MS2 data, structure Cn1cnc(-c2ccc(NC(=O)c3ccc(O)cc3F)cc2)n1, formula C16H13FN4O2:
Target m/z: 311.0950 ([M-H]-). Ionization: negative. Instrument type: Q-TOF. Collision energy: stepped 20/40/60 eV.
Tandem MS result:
91.0189, 10; 110.0176, 3; 111.0253, 100; 129.0463, 4; 130.0535, 4; 131.0491, 6;
158.0597, 51; 173.0838, 9; 235.0503, 4; 248.0596, 2; 291.0881, 2; 311.0958, 93
Ion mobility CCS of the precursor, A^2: 179.6
